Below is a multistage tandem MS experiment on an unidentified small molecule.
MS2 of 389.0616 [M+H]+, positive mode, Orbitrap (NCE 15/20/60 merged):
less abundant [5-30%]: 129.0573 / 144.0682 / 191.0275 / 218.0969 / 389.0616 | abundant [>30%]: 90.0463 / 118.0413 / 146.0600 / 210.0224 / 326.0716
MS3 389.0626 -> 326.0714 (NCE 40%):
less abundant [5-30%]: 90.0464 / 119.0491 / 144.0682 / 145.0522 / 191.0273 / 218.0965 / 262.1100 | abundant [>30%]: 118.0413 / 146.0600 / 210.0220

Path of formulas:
C18H17N2O4S2+ -(CH3OS)-> C17H14N2O3S+
1. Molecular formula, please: C18H16N2O4S2
2. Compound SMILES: C[S+]([O-])Cc1cccc(C(=O)NS(=O)(=O)c2cccc3ncccc23)c1
